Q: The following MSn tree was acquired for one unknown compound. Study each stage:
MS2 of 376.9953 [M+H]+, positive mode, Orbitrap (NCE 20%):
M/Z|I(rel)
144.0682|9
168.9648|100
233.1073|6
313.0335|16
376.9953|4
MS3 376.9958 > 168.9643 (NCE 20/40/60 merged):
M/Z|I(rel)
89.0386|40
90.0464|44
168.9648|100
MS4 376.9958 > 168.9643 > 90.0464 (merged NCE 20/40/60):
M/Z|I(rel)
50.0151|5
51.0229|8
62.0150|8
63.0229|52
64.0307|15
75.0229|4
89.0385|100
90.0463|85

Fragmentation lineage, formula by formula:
C16H14BrN2O2S+ -(C9H8N2O2S)-> C7H6Br+ -(Br)-> C7H6+
formula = C16H13BrN2O2S
smiles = O=S(=O)(Cc1ccc(Br)cc1)Nc1cccc2cccnc12
